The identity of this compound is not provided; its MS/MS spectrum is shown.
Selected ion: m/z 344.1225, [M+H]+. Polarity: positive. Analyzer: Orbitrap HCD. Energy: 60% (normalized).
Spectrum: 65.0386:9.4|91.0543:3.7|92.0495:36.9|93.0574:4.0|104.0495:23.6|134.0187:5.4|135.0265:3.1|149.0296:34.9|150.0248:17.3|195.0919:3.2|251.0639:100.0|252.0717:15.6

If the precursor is [M+H]+, then M = 344.1225 - 1.0073 = 343.1152 Da.
Note: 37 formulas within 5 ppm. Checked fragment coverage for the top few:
C8H16F3N9OS +0.5 ppm, 100%
C18H18FN3OS -0.7 ppm, 100%
C21H17N3S +2.6 ppm, 100%
C11H15F2N9S +3.8 ppm, 100%
Tie-break: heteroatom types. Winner C21H17N3S (+2.6 ppm, RDBE 15); runner-up C11H15F2N9S needs more element kinds.
Explaining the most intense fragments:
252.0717 C15H12N2S+, loss of C6H6N
251.0639 C15H11N2S+, loss of C6H7N
93.0574 C6H7N+, loss of C15H11N2S
92.0495 C6H6N+, loss of C15H12N2S
Cleaved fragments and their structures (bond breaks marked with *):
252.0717 *n1c(-c2ccccc2)csc1=Nc1ccccc1
251.0639 *n1c(-c2ccccc2)csc1=Nc1ccccc1
93.0574 *Cc1cccnc1
92.0495 *Cc1cccnc1
Hence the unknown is c1ccc(N=c2scc(-c3ccccc3)n2Cc2cccnc2)cc1, corresponding to C21H17N3S.
